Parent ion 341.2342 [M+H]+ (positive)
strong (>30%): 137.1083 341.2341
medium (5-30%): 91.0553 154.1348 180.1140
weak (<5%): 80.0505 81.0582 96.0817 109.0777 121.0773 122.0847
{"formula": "C20H28N4O", "fragments": "180.1140 C9H14N3O+; 154.1348 C8H16N3+; 137.1083 C8H13N2+", "smiles": "c1ccccc1C1CC(CNC(=O)NCCc2c(C)nn(C)c2C)C1", "instrument": "Bruker timsTOF Pro 2", "collision_energy": "20/40/60 eV combined", "ccs": "172.4"}
